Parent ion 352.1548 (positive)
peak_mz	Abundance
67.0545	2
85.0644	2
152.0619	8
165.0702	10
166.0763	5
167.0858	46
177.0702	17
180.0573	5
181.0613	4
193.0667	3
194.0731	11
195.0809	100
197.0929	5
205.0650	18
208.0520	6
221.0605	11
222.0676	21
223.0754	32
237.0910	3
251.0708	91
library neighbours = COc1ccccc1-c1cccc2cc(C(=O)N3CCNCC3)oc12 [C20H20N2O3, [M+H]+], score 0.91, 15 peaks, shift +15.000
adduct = [M+H]+
neutral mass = 351.1471
formula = C21H21NO4
smiles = COc1ccccc1-c1cccc2cc(C(=O)NC3CCOCC3)oc12
name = 7-(2-methoxyphenyl)-N-(oxan-4-yl)-1-benzofuran-2-carboxamide
instrument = Bruker timsTOF Pro 2
collision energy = 40 eV
ccs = 186.4
